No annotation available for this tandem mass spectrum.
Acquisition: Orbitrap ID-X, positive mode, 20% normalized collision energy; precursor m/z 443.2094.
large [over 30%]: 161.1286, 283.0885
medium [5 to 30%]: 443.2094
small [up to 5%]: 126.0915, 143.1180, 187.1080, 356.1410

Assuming [M+H]+, subtracting the adduct gives 443.2094 - 1.0073 = 442.2021 Da for the neutral.
Accurate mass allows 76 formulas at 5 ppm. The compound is C23H27FN4O4 (+1.1 ppm, 12 rings plus double bonds).
Top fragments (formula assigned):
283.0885 C16H12FN2O2+, loss of C7H16N2O2
187.1080 C8H15N2O3+, loss of C15H13FN2O
161.1286 C7H17N2O2+, loss of C16H11FN2O2
Here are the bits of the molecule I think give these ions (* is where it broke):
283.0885 *C(=O)c1c(C)[nH]c(C=C2C(=O)Nc3ccc(F)cc32)c1C
187.1080 *C(=O)NCC(O)CN1CCOCC1
161.1286 *NCC(O)CN1CCOCC1
So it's Cc1[nH]c(C=C2C(=O)Nc3ccc(F)cc32)c(C)c1C(=O)NCC(O)CN1CCOCC1, which fits C23H27FN4O4.
